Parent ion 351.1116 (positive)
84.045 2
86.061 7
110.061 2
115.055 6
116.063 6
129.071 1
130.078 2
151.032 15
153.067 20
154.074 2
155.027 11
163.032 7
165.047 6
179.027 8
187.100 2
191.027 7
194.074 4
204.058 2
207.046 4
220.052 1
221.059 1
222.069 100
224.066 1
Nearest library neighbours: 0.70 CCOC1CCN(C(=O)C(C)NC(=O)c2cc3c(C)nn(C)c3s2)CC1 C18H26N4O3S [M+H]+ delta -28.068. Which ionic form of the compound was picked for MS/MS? [M+H]+. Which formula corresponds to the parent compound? C17H19ClN2O4. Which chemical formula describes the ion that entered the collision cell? C17H20ClN2O4+. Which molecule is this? 2-(4-chlorophenyl)-3-[(3,5-dimethyl-1,2-oxazol-4-yl)(methyl)carbamoyl]-2-methylpropanoic acid. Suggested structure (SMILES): n1oc(C)c(N(C)C(=O)CC(C)(C(=O)O)c2ccc(Cl)cc2)c1C. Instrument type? Bruker timsTOF Pro 2. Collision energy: 40 eV. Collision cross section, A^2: 174.7.
